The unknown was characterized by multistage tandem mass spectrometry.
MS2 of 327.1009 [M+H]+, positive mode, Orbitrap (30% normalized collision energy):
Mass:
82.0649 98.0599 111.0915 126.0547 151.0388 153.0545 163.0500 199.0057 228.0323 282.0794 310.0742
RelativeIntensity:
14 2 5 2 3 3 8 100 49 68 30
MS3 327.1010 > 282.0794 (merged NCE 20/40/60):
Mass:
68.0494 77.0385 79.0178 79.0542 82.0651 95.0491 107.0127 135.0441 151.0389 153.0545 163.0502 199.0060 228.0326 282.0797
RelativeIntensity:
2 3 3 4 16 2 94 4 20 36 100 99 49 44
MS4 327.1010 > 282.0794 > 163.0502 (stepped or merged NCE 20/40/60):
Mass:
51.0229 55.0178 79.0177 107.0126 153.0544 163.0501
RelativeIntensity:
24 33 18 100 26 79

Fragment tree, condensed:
C14H19N2O5S+ -(CH3NO)-> C13H16NO4S+
formula	C14H18N2O5S
smiles	NC(=O)C1CCN(S(=O)(=O)c2ccc3c(c2)OCCO3)CC1
